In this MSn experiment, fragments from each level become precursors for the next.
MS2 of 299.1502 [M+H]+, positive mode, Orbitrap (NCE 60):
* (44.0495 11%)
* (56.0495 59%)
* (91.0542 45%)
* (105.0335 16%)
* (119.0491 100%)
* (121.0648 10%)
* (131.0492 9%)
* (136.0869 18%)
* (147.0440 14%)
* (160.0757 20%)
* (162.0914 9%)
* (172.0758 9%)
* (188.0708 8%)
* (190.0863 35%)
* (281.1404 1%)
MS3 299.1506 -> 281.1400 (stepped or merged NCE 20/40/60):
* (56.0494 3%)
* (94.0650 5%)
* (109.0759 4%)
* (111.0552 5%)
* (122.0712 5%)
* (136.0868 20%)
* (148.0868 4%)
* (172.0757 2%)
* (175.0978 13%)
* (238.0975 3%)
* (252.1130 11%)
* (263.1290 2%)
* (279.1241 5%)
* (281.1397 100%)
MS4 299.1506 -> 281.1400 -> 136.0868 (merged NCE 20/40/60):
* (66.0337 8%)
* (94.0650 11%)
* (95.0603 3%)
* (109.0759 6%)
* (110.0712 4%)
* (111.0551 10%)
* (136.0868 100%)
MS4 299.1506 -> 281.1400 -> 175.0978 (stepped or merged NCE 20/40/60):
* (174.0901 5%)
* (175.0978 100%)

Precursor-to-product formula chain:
C16H19N4O2+ -(H2O)-> C16H17N4O+ -(C9H7NO)-> C7H10N3+
C16H19N4O2+ -(H2O)-> C16H17N4O+ -(C7H6O)-> C9H11N4+
1. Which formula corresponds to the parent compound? C16H18N4O2
2. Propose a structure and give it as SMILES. C(CNc1ncc(C)cn1)N1Cc2ccccc2OCC1=O
